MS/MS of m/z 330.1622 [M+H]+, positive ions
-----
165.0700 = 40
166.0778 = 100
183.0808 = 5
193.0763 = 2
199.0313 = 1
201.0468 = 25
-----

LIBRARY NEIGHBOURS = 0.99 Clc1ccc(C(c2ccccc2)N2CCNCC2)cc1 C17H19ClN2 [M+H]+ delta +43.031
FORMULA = C20H24ClNO
SMILES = Clc1ccc(C(OCCN2CCCCC2)c2ccccc2)cc1
NAME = cloperastine
INSTRUMENT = Orbitrap ID-X
COLLISION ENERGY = NCE 60
